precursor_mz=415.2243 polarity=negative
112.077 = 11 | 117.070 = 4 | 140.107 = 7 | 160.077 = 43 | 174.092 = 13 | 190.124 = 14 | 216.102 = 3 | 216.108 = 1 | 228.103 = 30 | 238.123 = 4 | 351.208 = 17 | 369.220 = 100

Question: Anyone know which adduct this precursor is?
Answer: [M+HCOO]-
Question: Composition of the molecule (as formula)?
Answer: C22H30N2O3
Question: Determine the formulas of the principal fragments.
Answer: 369.220 C22H29N2O3-, 351.208 C22H27N2O2-, 228.103 C14H14NO2-, 190.124 C12H16NO-, 160.077 C10H10NO-
Question: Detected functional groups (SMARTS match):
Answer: amide, alcohol, benzene ring, piperidine
Question: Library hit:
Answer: N-{[1-(2,2-dimethylbut-3-enoyl)-4-hydroxypiperidin-4-yl]methyl}-2,3-dihydro-1H-indene-4-carboxamide
Question: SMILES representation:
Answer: C=CC(C)(C)C(=O)N1CCC(O)(CNC(=O)c2cccc3c2CCC3)CC1
Question: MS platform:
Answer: Bruker timsTOF Pro 2
Question: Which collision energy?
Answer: 40 eV
Question: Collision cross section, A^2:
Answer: 209.8
